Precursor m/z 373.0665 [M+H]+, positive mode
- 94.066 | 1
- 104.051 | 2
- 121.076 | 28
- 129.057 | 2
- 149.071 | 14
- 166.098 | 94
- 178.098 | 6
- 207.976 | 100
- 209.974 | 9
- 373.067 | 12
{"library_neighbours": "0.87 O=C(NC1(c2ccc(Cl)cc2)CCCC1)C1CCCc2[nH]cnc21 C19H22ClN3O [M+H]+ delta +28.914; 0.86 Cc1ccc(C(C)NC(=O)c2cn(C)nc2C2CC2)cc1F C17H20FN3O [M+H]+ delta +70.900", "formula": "C17H17BrN4O", "precursor_ion": "C17H18BrN4O+", "fragments": "207.976 C9H7BrN+, 178.098 C9H12N3O+, 166.098 C8H12N3O+, 149.071 C8H9N2O+, 121.076 C7H9N2+", "smiles": "O=C(NCc1cc2cc(Br)ccc2[nH]1)C1CCn2cncc2C1", "instrument": "Bruker timsTOF Pro 2", "collision_energy": "40 eV", "ccs": "173.2"}
